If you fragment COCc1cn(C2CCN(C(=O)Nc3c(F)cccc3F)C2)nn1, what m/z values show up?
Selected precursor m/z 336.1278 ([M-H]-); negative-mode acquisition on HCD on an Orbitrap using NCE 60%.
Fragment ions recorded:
strong (>30%): 52.019 [C3H2N-] 112.051
medium (5-30%): 68.025 82.040 92.050 128.031 150.022 151.030 154.010
weak (<5%): 66.034 91.029
